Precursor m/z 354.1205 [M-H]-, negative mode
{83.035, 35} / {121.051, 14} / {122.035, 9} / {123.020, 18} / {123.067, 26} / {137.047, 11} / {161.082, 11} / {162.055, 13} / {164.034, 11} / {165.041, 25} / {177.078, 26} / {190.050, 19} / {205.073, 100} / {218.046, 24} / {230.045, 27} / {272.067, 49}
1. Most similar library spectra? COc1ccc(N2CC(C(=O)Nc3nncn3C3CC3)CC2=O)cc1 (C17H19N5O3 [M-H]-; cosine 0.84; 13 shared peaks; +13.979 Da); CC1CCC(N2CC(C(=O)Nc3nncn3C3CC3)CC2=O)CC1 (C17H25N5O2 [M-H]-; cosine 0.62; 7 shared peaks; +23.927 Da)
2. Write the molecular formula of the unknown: C17H17N5O4
3. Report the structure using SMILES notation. O=C(Nc1nncn1C1CC1)C1CC(=O)N(c2ccc3c(c2)OCO3)C1
4. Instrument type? Bruker timsTOF Pro 2
5. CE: 40 eV
6. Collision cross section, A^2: 199.5
